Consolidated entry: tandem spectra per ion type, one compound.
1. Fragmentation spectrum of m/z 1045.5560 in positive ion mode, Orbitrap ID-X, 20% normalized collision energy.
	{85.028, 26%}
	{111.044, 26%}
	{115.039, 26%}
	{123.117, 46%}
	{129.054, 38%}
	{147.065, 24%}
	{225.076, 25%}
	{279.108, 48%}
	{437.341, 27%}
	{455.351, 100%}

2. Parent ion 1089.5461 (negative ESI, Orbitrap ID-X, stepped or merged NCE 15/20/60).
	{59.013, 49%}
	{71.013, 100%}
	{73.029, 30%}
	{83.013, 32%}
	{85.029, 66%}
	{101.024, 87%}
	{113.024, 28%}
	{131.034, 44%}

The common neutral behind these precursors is 1044.5487 from 1045.5560 as [M+H]+; 1044.5479 from 1089.5461 as [M+HCOO]-.
FORMULA: C52H84O21
FRAGMENTS: from the [M+H]+ precursor, 455.351 C30H47O3+; 437.341 C30H45O2+; 279.108 C11H19O8+; 129.054 C6H9O3+; 85.028 C4H5O2+
SMILES: CC(C)=CC1CC(C)(O)C2C3CCC4C5(C)CCC(OC6OCC(O)C(OC7OC(CO)C(O)C(O)C7OC7OCC(O)C(O)C7O)C6OC6OC(C)C(O)C(O)C6O)C(C)(C)C5CCC4(C)C34COC2(C4)O1
NAME: Jujuboside B
